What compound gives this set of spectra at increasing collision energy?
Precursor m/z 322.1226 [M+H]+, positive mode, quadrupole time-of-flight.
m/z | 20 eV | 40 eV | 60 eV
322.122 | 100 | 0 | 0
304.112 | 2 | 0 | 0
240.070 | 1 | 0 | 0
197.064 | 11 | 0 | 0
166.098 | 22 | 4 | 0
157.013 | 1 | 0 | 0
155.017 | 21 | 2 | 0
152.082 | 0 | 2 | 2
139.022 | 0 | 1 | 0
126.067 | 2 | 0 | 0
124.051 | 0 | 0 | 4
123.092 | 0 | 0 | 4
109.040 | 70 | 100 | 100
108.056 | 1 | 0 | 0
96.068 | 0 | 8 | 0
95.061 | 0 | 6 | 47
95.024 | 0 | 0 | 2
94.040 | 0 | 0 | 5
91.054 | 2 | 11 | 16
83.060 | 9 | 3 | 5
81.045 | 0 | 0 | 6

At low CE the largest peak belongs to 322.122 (C15H20N3O3S+); by high CE, 109.040 (C5H5N2O+) is largest.
FORMULA	C15H19N3O3S
SMILES	Cc1ccc(S(=O)(=O)CC(C)NC(=O)c2ccnn2C)cc1
